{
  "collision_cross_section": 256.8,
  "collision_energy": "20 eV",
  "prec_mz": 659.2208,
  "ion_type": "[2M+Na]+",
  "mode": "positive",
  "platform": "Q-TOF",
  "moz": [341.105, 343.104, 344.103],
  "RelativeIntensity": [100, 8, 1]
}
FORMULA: C15H18N4O2S
